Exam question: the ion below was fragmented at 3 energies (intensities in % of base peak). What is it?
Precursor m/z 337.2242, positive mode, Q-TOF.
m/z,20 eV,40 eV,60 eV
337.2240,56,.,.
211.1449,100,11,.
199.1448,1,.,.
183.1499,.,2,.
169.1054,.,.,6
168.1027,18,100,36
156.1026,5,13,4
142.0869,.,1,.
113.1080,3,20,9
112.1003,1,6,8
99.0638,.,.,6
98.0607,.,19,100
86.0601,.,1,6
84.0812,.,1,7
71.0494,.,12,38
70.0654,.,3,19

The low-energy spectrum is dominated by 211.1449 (C11H19N2O2+), the high-energy spectrum by 98.0607 (C5H8NO+).
Q: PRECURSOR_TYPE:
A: [M+H]+
Q: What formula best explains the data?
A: C17H28N4O3
Q: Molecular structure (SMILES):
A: CC(C)(C)c1nc(CN2CCCN(C(=O)C3CCCO3)CC2)no1
